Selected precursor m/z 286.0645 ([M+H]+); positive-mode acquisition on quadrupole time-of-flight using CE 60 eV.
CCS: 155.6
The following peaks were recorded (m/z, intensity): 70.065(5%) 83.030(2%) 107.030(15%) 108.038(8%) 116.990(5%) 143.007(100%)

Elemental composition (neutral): C13H13ClFNO3
Which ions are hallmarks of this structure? 70.065 = pyrrolinium (proline/pyrrolidine immonium)
Groups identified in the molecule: carboxylic acid; amide; benzene ring; pyrrolidine; aryl fluoride; aryl chloride
Structure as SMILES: OC(=O)C1CCCN1C(=O)Cc1c(F)cccc1Cl
